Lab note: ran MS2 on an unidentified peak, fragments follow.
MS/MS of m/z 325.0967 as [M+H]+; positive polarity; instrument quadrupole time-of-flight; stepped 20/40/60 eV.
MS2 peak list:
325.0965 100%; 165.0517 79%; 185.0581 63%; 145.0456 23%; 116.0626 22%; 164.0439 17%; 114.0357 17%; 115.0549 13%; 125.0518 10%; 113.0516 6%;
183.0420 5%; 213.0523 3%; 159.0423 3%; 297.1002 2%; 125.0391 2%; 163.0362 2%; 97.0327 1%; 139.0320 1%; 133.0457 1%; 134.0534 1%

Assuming [M+H]+, subtracting the adduct gives 325.0967 - 1.0073 = 324.0894 Da for the neutral.
Accurate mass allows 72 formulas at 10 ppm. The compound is C16H12F4N2O (+2.6 ppm, 10 rings plus double bonds).
Formulas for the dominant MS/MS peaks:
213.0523 C11H8F3O+, loss of C5H5FN2
183.0420 C10H6F3+, loss of C6H7FN2O
116.0626 C9H8+, loss of C7H5F4N2O
Portions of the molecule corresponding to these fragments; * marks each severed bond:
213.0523 *C(=O)C1(c2ccc(C(F)(F)F)cc2)CC1
183.0420 *C1(c2ccc(C(F)(F)F)cc2)CC1
116.0626 *c1ccc(C2(*)CC2)cc1
So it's c1cc(C(F)(F)F)ccc1C1(C(=O)Nc2ccncc2F)CC1, which fits C16H12F4N2O.
